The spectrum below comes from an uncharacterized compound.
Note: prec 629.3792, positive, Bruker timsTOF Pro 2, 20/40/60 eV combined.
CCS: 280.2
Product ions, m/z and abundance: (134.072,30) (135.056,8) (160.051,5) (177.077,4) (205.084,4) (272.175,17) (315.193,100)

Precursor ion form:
[2M+H]+
Based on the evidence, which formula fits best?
C16H22N6O
Which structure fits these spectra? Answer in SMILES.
CC1CC(C)CC(NC(=O)c2cccc(-n3nnnc3N)c2)C1
What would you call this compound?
3-(5-amino-1H-1,2,3,4-tetrazol-1-yl)-N-(3,5-dimethylcyclohexyl)benzamide
